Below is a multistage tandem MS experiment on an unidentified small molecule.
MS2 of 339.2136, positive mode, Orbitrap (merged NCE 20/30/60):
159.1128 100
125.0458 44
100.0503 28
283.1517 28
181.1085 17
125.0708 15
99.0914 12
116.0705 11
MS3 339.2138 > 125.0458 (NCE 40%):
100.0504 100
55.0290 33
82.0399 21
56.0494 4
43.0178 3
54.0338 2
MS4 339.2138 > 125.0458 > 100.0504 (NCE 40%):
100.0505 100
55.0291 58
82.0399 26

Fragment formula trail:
C15H27N6O3+ -(C11H22N2O2)-> C4H5N4O+
Question: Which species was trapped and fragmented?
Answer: [M+H]+
Question: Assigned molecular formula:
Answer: C15H26N6O3
Question: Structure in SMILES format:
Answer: COCC(=O)N1CCN(C(=O)NCc2ncnn2C(C)(C)C)CC1
